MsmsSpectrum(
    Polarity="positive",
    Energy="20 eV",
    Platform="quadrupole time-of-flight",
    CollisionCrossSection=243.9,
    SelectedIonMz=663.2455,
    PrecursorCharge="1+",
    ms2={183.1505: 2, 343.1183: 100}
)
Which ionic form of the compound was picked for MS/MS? [2M+Na]+. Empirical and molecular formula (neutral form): C15H17FN4O3.
